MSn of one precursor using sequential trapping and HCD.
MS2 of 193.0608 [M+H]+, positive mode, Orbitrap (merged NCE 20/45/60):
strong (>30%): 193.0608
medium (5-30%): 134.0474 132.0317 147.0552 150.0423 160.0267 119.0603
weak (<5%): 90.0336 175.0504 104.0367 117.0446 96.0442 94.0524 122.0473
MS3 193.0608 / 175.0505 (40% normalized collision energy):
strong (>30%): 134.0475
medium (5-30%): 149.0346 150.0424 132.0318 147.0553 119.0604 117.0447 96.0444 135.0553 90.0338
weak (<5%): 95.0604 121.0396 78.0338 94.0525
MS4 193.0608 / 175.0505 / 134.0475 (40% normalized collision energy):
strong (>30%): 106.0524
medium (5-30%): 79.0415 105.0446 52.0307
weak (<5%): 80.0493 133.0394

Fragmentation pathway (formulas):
C9H9N2O3+, minus H2O gives C9H7N2O2+, minus C2HO gives C7H6N2O+
1. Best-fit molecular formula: C9H8N2O3
2. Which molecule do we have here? 7-METHOXYIMIDAZO[1,2-A]PYRIDINE-8-CARBOXYLIC ACID
3. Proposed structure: COc1ccn2ccnc2c1C(=O)O
